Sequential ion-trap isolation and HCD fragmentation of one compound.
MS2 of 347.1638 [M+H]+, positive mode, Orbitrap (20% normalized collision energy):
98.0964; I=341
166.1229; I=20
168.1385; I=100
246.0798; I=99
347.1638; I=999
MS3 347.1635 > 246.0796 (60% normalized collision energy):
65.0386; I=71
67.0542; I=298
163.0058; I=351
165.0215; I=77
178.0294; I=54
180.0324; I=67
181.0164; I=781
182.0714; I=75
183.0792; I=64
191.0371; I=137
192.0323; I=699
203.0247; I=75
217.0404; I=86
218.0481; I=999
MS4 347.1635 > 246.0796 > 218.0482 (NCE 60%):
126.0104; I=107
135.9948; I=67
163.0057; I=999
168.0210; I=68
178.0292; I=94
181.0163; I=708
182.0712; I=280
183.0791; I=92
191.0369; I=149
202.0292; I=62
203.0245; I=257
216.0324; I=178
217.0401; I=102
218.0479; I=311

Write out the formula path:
C18H24ClN4O+ -(C5H11NO)-> C13H13ClN3+ -(C2H4)-> C11H9ClN3+
{"formula": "C18H23ClN4O", "smiles": "Clc1cnc2nc(NC3CCN(CC4CCOC4)CC3)ccc2c1"}
